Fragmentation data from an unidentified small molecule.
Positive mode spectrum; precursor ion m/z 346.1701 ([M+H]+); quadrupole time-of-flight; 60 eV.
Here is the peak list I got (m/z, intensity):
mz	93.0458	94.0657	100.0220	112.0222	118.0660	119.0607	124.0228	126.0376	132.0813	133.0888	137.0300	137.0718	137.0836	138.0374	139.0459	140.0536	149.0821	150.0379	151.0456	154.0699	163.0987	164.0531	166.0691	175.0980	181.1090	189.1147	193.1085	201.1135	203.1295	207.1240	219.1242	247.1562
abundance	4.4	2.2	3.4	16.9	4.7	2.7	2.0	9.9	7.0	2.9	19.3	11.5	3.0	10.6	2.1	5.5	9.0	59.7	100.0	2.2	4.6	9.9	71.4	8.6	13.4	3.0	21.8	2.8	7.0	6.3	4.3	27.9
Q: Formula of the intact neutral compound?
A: C17H23N5OS
Q: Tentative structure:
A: Cc1csc(C2CCCN(c3cc(N4CCOCC4)ncn3)C2)n1
